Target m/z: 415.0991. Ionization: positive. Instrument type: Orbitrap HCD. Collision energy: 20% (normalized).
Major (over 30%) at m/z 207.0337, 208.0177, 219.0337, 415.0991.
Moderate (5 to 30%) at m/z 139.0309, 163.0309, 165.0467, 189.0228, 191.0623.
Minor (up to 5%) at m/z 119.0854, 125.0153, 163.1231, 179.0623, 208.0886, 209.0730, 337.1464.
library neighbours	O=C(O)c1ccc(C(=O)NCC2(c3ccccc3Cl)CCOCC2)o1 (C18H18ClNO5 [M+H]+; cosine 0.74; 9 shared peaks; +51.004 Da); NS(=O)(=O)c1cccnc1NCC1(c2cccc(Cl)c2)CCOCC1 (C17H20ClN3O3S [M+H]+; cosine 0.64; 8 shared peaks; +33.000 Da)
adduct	[M+H]+
formula	C20H19ClN4O2S
smiles	O=C(NCC1(c2cccc(Cl)c2)CCOCC1)c1csc(-c2cnccn2)n1
